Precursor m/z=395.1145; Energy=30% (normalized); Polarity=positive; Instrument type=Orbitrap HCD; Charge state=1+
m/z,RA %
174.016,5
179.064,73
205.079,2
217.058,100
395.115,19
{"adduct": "[M+H]+", "formula": "C18H17F3N4OS", "fragments": "217.058 C9H8F3N2O+; 179.064 C9H11N2S+; 174.016 C7H3F3NO+", "smiles": "n1cc(C(=O)NCCn2nc(C)c(-c3ccsc3)c2C)ccc1C(F)(F)F"}
